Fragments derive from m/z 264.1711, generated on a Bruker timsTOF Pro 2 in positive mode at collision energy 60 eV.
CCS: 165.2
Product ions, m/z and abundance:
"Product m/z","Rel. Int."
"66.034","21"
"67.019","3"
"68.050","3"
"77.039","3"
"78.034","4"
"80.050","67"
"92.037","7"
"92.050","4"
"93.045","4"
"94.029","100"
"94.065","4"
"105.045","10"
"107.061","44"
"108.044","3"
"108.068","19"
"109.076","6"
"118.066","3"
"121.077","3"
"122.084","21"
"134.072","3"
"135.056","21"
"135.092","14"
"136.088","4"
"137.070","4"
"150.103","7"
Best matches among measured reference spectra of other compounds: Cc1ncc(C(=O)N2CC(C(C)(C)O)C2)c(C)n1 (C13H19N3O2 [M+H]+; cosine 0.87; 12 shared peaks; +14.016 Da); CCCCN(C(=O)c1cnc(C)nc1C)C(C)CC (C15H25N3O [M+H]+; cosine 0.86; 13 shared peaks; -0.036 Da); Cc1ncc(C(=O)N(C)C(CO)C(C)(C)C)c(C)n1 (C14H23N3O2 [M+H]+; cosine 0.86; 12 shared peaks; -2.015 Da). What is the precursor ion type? [M+H]+. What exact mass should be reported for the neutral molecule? 263.1634. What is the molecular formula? C14H21N3O2. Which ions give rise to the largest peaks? 150.103 C8H12N3+, 135.056 C7H7N2O+, 109.076 C6H9N2+, 108.068 C6H8N2+, 107.061 C6H7N2+, 105.045 C6H5N2+, 92.037 C5H4N2+, 80.050 C5H6N+. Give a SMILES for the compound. CCC1(C)COCCN1C(=O)c1cnc(C)nc1C.
